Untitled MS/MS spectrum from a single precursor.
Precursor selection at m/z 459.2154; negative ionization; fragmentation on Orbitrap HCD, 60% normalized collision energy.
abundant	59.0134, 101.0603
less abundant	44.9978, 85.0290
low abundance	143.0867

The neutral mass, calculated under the [M+Cl]- assumption, is 459.2154 - 34.9694 = 424.2460 Da.
Formula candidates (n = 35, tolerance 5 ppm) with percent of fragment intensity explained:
C17H29FN10O2 +0.2 ppm, 100%
C23H36O7 -0.2 ppm, 100%
C24H40O2S2 -2.3 ppm, 100%
C24H32N4O3 -3.4 ppm, 100%
Tied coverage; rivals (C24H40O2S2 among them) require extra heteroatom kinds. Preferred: C23H36O7, -0.2 ppm, RDBE 6.
Fragment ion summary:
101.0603 C5H9O2-, loss of C18H27ClO5
85.0290 C4H5O2-, loss of C19H31ClO5
59.0134 C2H3O2-, loss of C21H33ClO5; acetate or sugar cross-ring ion
44.9978 CHO2-, loss of C22H35ClO5
Substructure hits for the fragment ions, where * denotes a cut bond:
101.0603 *OC(=O)C(C)CC
59.0134 *CC(=O)O
Q: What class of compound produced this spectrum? Hydroxy acids and derivatives / Medium-chain hydroxy acids and derivatives
Usual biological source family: Trichocomaceae
The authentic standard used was pravastatin, C23H36O7, SMILES CCC(C)C(=O)OC1CC(O)C=C2C=CC(C)C(CCC(O)CC(O)CC(=O)O)C21.
